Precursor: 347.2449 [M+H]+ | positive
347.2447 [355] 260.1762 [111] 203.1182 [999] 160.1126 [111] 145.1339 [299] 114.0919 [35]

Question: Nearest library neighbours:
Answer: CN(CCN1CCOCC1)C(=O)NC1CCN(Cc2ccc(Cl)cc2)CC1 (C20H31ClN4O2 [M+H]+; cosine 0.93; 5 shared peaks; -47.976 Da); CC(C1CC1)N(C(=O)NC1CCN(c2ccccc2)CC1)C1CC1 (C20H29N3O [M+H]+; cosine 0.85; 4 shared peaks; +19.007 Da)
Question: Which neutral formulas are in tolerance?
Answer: C19H30N4O2 (+2.2 ppm), C19H38OS2 (+3.5 ppm), C14H31ClN8 (+4.6 ppm), C18H34O6 (+6.0 ppm), C17H29F3N4 (+9.2 ppm); 18 CHNOPSFCl formulas within 10 ppm
Question: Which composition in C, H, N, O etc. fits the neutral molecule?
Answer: C19H30N4O2
Question: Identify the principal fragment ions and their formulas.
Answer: 260.1762 C15H22N3O+, 203.1182 C12H15N2O+, 160.1126 C11H14N+, 145.1339 C7H17N2O+, 114.0919 C6H12NO+
Question: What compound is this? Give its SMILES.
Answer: CN(CCN1CCOCC1)C(=O)NC1CCCN(c2ccccc2)C1
Question: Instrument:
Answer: Bruker timsTOF Pro 2
Question: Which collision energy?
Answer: 20 eV
Question: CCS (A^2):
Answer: 187.3
